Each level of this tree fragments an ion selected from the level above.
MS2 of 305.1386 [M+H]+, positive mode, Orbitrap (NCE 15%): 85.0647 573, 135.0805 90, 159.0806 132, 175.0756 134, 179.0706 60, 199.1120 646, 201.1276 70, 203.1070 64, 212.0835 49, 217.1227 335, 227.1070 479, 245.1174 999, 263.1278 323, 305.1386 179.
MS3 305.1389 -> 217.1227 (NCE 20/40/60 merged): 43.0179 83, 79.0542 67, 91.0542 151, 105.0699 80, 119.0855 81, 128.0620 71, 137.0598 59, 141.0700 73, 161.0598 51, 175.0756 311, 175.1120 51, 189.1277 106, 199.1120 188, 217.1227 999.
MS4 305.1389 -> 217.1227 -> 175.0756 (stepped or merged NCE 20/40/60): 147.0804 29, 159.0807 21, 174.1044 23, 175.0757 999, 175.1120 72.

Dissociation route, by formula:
C17H21O5+ -(C3H4O3)-> C14H17O2+ -(C3H6)-> C11H11O2+
What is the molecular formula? C17H20O5. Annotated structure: CC(=O)OC1c2c(C)coc2C(=O)C23OC2CCC(C)C13C. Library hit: 1,10-Epoxydecompositin. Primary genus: Euryops.
